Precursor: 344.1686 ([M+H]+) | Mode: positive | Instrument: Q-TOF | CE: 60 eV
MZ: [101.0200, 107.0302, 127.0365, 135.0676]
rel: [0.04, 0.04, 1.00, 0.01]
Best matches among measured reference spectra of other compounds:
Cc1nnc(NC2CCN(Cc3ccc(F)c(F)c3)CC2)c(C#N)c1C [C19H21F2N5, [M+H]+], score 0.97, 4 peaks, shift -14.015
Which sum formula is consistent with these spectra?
C18H19F2N5
Which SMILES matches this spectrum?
Fc1ccc(CN2CCC(Nc3ncnn4cccc34)CC2)cc1F
